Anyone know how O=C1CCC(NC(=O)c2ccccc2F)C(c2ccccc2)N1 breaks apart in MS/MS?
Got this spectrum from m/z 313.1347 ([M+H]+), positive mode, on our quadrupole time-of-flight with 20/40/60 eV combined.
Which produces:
<mz_array>313.1345 296.1093 175.0878 174.0920 173.1081 157.0655 140.0508 132.0814 129.0702 123.0245 120.0810 95.0293 91.0544 75.0230 74.0153</mz_array>
<intensity_array>0.09 0.03 0.08 0.35 0.16 0.02 0.02 0.03 0.06 1.00 0.02 0.29 0.08 0.06 0.02</intensity_array>
CCS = 174.6
